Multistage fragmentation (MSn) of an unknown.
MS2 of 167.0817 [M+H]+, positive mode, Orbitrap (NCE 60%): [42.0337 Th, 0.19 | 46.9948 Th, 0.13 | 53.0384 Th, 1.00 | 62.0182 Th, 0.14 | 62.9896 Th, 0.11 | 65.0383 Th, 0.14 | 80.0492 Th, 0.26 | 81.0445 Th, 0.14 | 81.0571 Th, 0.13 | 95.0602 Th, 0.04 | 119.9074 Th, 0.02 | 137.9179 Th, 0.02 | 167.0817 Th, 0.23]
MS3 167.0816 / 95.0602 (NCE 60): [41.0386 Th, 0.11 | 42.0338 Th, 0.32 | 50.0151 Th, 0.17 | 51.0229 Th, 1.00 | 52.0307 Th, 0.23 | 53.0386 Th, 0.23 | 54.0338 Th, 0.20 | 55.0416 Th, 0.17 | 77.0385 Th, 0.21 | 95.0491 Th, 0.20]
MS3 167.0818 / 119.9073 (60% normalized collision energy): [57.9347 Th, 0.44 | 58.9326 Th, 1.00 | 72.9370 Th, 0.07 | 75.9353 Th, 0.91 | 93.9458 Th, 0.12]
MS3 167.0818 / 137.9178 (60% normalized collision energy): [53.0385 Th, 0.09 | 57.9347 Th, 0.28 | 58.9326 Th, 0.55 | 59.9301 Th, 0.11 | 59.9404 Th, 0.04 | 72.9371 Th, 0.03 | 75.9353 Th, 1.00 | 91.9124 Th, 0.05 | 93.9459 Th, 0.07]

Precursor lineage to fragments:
C8H11N2O2+, minus C3H4O2 gives C5H7N2+
- Elemental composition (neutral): C8H10N2O2
- Proposed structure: Cn1nc(C(=O)O)cc1C1CC1
